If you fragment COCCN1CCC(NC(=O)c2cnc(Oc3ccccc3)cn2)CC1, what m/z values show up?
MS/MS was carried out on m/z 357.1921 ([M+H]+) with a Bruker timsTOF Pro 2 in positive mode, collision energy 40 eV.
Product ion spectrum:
{"Mz": [142.123, 110.097, 88.076, 84.081, 199.052, 198.067, 114.092, 171.056, 98.097, 82.066, 282.125, 140.108],
 "RelativeIntensity": [100, 20, 15, 14, 13, 10, 7, 6, 5, 5, 5, 5]}
Ion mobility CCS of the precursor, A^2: 193.4
